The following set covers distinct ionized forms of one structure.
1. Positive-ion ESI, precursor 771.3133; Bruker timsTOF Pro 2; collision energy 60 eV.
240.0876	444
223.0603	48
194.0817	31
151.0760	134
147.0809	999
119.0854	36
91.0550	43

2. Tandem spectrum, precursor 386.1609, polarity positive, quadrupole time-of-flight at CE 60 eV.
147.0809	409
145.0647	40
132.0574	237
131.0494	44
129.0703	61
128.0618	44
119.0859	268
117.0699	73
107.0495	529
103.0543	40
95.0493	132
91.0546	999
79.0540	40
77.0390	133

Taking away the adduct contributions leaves 385.1530 from 771.3133 as [2M+H]+; 385.1536 from 386.1609 as [M+H]+.
formula	C21H23NO6
fragments	from the [2M+H]+ precursor, 240.0876 C11H14NO5+; 223.0603 C11H11O5+; 151.0760 C9H11O2+; 147.0809 C10H11O+; 91.0550 C7H7+
smiles	c12ccccc1C(NC(=O)c1ccc(OCC(=O)O)c(OCC)c1)CCCO2
